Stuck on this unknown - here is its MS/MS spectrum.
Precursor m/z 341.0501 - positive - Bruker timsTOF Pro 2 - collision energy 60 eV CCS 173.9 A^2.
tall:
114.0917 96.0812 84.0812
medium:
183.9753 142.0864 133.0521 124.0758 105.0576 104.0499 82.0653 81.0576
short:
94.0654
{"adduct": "[M+H]+", "neutral_mass": "340.0423", "precursor_ion": "C14H18BrN2O3+", "formula": "C14H17BrN2O3", "rdbe": "7", "groups": "carboxylic acid, amide, tertiary amine, benzene ring, pyrrolidine, aryl bromide", "smiles": "CC1(C(=O)O)CCCN1CC(=O)Nc1ccc(Br)cc1"}
